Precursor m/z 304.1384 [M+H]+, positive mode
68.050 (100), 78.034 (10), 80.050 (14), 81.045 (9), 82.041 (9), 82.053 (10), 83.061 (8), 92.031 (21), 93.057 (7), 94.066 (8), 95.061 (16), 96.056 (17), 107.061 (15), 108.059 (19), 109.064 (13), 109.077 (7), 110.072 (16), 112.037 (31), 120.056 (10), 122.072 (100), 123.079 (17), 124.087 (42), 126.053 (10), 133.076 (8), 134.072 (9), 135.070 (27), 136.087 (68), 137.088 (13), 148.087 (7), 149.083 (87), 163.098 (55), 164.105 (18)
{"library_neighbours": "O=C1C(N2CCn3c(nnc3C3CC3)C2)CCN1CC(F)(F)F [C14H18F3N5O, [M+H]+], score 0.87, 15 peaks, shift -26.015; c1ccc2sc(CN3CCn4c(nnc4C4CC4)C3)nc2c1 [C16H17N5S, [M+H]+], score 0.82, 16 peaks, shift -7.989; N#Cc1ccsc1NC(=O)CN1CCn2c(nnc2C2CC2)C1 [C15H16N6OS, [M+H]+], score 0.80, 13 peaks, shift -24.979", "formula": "C12H16F3N5O", "fragments": "136.087 C7H10N3+, 122.072 C6H8N3+, 68.050 C4H6N+", "smiles": "O=C(CN1CCn2c(nnc2C2CC2)C1)NCC(F)(F)F", "instrument": "Bruker timsTOF Pro 2", "collision_energy": "60 eV", "ccs": "163.7"}
